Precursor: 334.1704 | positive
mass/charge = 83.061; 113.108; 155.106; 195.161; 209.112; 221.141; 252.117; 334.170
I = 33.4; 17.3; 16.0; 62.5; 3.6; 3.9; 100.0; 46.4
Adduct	[M+H]+
Formula	C16H23N5OS
Rdbe	8
Smiles	CCN1CCN(C(=O)NCc2ccsc2)CC1c1nccn1C
Instrument	Bruker timsTOF Pro 2
Collision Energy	20 eV
Ccs	174.9
